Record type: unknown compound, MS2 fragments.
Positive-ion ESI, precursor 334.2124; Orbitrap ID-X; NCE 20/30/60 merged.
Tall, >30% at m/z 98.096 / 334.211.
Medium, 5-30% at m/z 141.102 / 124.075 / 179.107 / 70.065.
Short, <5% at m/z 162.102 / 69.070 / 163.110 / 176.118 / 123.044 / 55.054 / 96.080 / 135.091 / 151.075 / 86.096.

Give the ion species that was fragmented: [M+H]+. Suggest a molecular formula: C18H27N3O3. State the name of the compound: N'-(3,4-diethoxybenzylidene)-2-(1-piperidinyl)acetohydrazide. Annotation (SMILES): CCOc1ccc(C=NNC(=O)CN2CCCCC2)cc1OCC.
